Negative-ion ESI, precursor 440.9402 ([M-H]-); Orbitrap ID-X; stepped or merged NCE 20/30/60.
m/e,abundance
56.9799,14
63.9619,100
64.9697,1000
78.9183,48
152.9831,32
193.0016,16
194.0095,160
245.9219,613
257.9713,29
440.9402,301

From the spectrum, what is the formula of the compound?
C16H15BrN2O2S3
Annotated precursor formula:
C16H14BrN2O2S3-
Main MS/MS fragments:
245.9219 C7H5BrNO2S-; 194.0095 C9H8NS2-; 78.9183 Br-; 64.9697 HO2S-; 63.9619 O2S-
Loss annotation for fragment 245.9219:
C9H9NS2
Candidate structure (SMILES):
Cc1nc(-c2cc(S(=O)(=O)NCc3ccc(Br)cc3)c(C)s2)cs1
